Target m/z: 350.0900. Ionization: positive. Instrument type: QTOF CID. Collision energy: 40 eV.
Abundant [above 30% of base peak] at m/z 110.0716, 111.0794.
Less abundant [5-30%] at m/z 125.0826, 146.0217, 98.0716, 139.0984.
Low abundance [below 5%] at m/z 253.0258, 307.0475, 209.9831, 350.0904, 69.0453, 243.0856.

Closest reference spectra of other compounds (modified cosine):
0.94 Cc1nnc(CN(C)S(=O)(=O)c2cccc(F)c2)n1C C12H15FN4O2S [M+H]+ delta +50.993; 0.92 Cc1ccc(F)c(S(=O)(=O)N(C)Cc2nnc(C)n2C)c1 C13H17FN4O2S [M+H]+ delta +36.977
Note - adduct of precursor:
[M+H]+
Possible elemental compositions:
C12H14F3N5O2S (+2.0 ppm), C12H17F2N5OS2 (-4.4 ppm), C15H11N9S (-8.8 ppm); 100 CHNOPSFCl formulas within 10 ppm
So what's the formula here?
C12H14F3N5O2S
Tentative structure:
Cc1nnc(CN(C)S(=O)(=O)c2ccc(C(F)(F)F)nc2)n1C
